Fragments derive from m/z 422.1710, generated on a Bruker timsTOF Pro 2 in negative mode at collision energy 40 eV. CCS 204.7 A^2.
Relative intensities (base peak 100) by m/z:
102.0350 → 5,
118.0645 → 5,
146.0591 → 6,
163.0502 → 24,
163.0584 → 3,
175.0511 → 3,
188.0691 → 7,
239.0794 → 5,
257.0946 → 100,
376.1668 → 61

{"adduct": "[M+HCOO]-", "candidate_formulas": "C19H27ClF3NO (-1.4 ppm), C22H23N3O3 (-3.0 ppm), C14H25ClFN7O2 (-3.8 ppm), C16H29Cl2N5O (-5.6 ppm); 72 CHNOPSFCl formulas within 10 ppm", "formula": "C22H23N3O3", "fragments": "376.1668 C22H22N3O3-; 257.0946 C14H13N2O3-; 163.0502 C8H7N2O2-; 118.0645 C8H8N-; 102.0350 C7H4N-", "smiles": "NC(=O)c1cccc(C(=O)N2CCC(C(=O)N3CCc4ccccc43)CC2)c1", "name": "3-[4-(2,3-dihydro-1H-indole-1-carbonyl)piperidine-1-carbonyl]benzamide"}
